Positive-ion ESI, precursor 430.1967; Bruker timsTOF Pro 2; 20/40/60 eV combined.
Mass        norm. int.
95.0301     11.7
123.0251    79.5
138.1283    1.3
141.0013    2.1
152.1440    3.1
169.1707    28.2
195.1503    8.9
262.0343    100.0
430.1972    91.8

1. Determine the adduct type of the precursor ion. [M+H]+
2. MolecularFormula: C23H28FN3O2S
3. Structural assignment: Cc1cc(NC(=O)c2cccc(F)c2)sc1C(=O)N1CCC(C2CCN(C)CC2)C1
